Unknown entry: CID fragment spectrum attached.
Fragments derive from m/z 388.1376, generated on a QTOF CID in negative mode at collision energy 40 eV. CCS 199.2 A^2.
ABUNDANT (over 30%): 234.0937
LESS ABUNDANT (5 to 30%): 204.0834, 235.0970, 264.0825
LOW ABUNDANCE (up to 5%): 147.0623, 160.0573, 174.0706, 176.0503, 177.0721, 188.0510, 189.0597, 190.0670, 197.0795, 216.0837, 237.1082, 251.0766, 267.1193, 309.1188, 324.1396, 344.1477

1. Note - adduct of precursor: [M-H]-
2. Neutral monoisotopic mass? 389.1439
3. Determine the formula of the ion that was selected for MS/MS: C21H20F2NO4-
4. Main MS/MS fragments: 264.0825 C17H11FNO-; 234.0937 C13H13FNO2-; 204.0834 C12H11FNO-
5. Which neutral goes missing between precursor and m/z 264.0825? C4H9FO3
6. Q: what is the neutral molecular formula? C21H21F2NO4
7. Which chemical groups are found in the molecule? carboxylic acid, amide, benzene ring, aryl fluoride
8. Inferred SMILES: CN(Cc1ccc(C(=O)O)cc1)C(=O)C1(c2ccc(F)cc2F)CCOCC1
